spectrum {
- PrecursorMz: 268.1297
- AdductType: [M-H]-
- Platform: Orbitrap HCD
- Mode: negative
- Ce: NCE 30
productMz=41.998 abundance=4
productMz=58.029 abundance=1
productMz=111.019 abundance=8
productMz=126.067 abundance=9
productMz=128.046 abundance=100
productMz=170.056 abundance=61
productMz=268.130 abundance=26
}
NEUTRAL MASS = 269.1376
CANDIDATE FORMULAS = C10H21F2N3OS (-1.3 ppm), C12H19N3O4 (-2.2 ppm), C12H25ClFNS (-3.9 ppm), C12H22ClF2NO (+4.4 ppm); 6 CHNOPSFCl formulas within 5 ppm
FORMULA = C12H19N3O4
PRECURSOR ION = C12H18N3O4-
FRAGMENTS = 170.056 C6H8N3O3-, 128.046 C4H6N3O2-, 126.067 C5H8N3O-, 111.019 C4H3N2O2-, 41.998 CNO-
GROUPS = amide; alcohol
SMILES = C(=O)(CC1(O)CCCCC1)NCCc1nc(=O)o[nH]1
